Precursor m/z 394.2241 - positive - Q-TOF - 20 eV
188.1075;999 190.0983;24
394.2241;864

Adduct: [M+H]+
Elemental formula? C22H27N5O2
What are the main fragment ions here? 188.1075 C12H14NO+
Can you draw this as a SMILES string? CC(NC(=O)C1CCN(c2cnccn2)CC1)c1ccc(N2CCCC2=O)cc1
Name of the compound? N-{1-[4-(2-oxopyrrolidin-1-yl)phenyl]ethyl}-1-(pyrazin-2-yl)piperidine-4-carboxamide
